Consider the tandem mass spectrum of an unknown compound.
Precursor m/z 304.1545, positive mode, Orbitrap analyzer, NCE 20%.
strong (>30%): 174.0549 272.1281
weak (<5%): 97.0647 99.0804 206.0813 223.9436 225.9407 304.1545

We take [M+H]+, so the intact neutral weighs 304.1545 - 1.0073 = 303.1472 Da.
Neutral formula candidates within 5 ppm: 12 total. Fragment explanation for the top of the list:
C8H23FN5O4P +0.2 ppm, 96%
C9H23ClFN5O3 -0.4 ppm, 94%
C17H21NO4 +0.5 ppm, 98%
C10H21N7O2S -1.7 ppm, 30%
On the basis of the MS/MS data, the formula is C17H21NO4 (+0.5 ppm; 8 rings and double bonds).
Breaking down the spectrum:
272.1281 C16H18NO3+, loss of methanol (CH4O)
174.0549 C10H8NO2+, loss of C7H14O2
97.0647 C6H9O+, loss of C11H13NO3
All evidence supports C17H21NO4 with the connectivity COCc1c(C(=O)NC2(C)CCOCC2)oc2ccccc12.
